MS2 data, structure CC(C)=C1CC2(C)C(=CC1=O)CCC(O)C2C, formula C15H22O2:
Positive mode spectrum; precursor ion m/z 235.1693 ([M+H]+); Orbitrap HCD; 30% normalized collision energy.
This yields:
m/z,RA,annotation
81.070,136,C6H9+
95.086,1000,C7H11+
119.086,126,C9H11+
123.080,756,C8H11O+
133.101,128,C10H13+
135.080,153,C9H11O+
137.096,409,C9H13O+
147.081,402,C10H11O+
149.096,144,C10H13O+
161.096,480,C11H13O+
163.112,191,C11H15O+
175.112,336,C12H15O+
189.164,211,C14H21+
199.148,141,C15H19+
217.159,652,C15H21O+
235.170,553,C15H23O2+
